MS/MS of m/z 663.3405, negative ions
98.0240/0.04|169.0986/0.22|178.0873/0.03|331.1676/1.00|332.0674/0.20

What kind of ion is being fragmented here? [2M-H]-
Deduce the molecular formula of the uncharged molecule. C18H24N2O4
Major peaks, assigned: 331.1676 C18H23N2O4-, 169.0986 C8H13N2O2-, 98.0240 C4H4NO2-
Sum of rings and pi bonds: 8
Translate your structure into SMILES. CC(C)N1CC(C(=O)NCC(Cc2ccccc2)C(=O)O)CC1=O
Instrument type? Bruker timsTOF Pro 2
Which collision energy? 20/40/60 eV combined
CCS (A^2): 257.9
